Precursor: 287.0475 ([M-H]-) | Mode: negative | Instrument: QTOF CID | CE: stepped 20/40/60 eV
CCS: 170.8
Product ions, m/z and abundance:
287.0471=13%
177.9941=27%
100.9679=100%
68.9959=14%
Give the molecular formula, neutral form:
C12H11F3N2OS
Structural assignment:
O=C(NC1CC=CC1)c1cccnc1SC(F)(F)F
